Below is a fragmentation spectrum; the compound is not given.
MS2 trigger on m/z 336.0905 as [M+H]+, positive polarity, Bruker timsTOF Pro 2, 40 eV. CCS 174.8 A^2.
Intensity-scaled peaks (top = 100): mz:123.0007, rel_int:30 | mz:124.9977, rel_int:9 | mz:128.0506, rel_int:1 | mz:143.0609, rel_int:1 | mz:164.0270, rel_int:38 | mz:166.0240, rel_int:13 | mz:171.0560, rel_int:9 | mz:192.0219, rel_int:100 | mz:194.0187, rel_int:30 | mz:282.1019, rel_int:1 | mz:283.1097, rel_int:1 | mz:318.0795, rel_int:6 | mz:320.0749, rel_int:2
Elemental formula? C19H14ClN3O
Give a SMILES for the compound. Cn1c(C(=O)Nc2cccc3cccnc23)c(Cl)c2ccccc21
